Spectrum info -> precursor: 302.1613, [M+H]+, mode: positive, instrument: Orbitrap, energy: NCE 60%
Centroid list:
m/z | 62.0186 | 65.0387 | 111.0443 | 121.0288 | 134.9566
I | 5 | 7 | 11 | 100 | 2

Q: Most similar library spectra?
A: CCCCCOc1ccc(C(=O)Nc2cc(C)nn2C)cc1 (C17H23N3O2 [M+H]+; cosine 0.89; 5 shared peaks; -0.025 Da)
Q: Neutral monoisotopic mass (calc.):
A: 301.1539
Q: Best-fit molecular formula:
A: C15H19N5O2
Q: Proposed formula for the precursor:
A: C15H20N5O2+
Q: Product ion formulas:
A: 121.0288 C7H5O2+, 65.0387 C5H5+
Q: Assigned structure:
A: CC(C)Oc1ccc(C(=O)N2CCC(c3nn[nH]n3)C2)cc1
